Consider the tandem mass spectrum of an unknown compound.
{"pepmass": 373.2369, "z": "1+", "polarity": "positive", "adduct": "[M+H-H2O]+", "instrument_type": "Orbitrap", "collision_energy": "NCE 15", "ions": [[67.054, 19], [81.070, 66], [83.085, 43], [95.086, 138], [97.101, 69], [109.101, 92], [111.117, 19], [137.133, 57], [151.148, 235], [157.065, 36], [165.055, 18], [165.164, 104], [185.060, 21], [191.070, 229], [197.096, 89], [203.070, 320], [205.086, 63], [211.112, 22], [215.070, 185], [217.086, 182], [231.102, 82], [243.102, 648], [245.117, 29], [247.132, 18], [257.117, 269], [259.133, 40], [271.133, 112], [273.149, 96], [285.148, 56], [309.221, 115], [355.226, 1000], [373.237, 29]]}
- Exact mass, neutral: 390.2406
- Ion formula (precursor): C23H33O4+
- Peak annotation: 355.226 C23H31O3+; 243.102 C15H15O3+; 203.070 C12H11O3+
- Deduce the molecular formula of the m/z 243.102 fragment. C15H15O3+
- Determine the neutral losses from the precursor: H2O (water) to 355.226
- Molecular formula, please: C23H34O5
- double_bond_equivalents: 7
- Predicted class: Phenoxyacetic acid derivatives
- Which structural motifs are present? carboxylic acid; alcohol; benzene ring
- Structure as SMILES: CCCCCC(O)CCC1C(O)CC2Cc3c(cccc3OCC(=O)O)CC21
- Identified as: Treprostinil
